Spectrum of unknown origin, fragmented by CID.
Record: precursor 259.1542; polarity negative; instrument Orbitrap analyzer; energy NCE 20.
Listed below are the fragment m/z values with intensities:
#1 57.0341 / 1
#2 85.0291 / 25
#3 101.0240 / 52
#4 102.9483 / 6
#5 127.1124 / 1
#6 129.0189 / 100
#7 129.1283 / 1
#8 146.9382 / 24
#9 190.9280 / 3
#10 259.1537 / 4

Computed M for [M-H]-: 259.1542 + 1.0073 = 260.1615
Considering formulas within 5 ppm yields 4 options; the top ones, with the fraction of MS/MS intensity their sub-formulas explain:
C14H25FOS +1.8 ppm, 2%
C7H17FN10 -2.7 ppm, 0%
C13H24O5 -3.4 ppm, 85%
C9H20F4N4 -3.6 ppm, 0%
No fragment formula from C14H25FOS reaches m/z 129.0189, yet C13H24O5 explains it as C5H5O4-.
With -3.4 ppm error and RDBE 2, C13H24O5 fits the fragments better than the alternatives.
Assign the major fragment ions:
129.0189 C5H5O4-, loss of C8H18O
101.0240 C4H5O3-, loss of C9H18O2
85.0291 C4H5O2-, loss of C9H18O3
Spectrum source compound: CCCCCCCCOC(=O)C(O)CCC(=O)O, C13H24O5.
